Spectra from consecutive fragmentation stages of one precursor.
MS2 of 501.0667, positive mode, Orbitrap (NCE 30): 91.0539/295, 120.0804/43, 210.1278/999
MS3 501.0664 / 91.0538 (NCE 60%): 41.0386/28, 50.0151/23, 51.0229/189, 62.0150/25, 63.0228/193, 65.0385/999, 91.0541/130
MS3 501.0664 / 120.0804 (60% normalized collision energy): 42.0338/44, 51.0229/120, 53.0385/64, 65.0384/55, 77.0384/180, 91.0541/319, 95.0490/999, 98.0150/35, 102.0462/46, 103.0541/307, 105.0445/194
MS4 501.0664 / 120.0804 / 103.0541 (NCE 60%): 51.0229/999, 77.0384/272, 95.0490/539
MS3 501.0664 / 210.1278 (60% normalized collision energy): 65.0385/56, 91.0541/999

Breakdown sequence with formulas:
C23H22IN2O3+, minus C16H15IN2O3 gives C7H7+
C23H22IN2O3+, minus C15H12INO3 gives C8H10N+, minus H3N gives C8H7+
C23H22IN2O3+, minus C8H6INO3 gives C15H16N+
1. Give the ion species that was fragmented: [M+H]+
2. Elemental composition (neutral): C23H21IN2O3
3. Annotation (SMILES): N(Cc1ccccc1)C(Cc1ccccc1)C(=O)Nc1ccc(I)cc1C(=O)O
